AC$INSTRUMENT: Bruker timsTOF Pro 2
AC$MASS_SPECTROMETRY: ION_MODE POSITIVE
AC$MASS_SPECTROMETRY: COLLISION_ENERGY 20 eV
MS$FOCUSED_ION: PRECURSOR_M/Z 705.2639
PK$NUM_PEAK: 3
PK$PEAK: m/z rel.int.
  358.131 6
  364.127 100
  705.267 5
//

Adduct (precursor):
[2M+Na]+
Deduce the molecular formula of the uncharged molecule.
C18H19N3O4
